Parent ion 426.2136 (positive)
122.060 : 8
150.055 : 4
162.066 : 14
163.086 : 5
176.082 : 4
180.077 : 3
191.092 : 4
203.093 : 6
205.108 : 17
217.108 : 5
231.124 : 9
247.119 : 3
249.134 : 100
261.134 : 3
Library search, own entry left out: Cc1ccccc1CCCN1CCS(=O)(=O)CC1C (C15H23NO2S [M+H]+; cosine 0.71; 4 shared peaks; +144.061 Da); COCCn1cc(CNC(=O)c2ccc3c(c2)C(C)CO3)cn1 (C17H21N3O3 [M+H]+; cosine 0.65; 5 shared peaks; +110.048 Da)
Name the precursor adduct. [M+H]+
Elemental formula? C22H27N5O4
Determine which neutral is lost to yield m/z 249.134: C10H11NO2
double_bond_equivalents: 12
Compound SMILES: c12cc(C)n(C)c1c(=O)n(CC(=O)Nc1ccc(OCC)cc1)c(N1CCOCC1)n2
What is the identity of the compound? 2-[5,6-DIMETHYL-2-(MORPHOLIN-4-YL)-4-OXO-3H,4H,5H-PYRROLO[3,2-D]PYRIMIDIN-3-YL]-N-(4-ETHOXYPHENYL)ACETAMIDE
Instrument: Orbitrap ID-X
CE: 60% (normalized)
